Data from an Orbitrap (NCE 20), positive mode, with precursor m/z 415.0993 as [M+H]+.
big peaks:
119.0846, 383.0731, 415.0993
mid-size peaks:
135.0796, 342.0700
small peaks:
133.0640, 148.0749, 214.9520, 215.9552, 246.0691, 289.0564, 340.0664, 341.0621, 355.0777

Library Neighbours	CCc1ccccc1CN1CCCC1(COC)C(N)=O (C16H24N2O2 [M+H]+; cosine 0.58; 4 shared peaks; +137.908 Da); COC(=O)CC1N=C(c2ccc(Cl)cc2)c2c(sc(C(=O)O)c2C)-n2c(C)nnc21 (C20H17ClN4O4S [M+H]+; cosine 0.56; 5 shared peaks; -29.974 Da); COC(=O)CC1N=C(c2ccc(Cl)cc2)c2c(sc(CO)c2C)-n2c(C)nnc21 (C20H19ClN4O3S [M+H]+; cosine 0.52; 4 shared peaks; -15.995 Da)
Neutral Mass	414.0917
Candidate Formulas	C20H19ClN4O2S (+0.7 ppm), C13H25ClF2O8S (-1.6 ppm), C14H20F2N2O8S (+2.9 ppm), C13H22ClF3O9 (+3.8 ppm); 135 CHNOPSFCl formulas within 5 ppm
Formula	C20H19ClN4O2S
Fragments	383.0731 C19H16ClN4OS+; 355.0777 C18H16ClN4S+; 341.0621 C17H14ClN4S+
Groups	ester; methoxy; benzene ring; thiophene; aryl chloride
Smiles	COC(=O)CC1N=C(c2ccc(Cl)cc2)c2c(sc(C)c2C)-n2c(C)nnc21
